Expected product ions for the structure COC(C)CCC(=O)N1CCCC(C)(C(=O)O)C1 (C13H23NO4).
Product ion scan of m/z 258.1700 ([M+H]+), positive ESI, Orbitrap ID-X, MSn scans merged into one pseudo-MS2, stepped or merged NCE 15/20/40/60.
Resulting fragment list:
**above 30% of base peak** 226.1437 [C12H20NO3+]	98.0962 [C6H12N+]
**5-30%** 55.0541 [C4H7+]	258.1698 [C13H24NO4+]	144.1017 [C7H14NO2+]	180.1382 [C11H18NO+]	70.0650 [C4H8N+]
**below 5%** 142.0862 [C7H12NO2+]	126.0911 [C7H12NO+]	115.0751 [C6H11O2+]
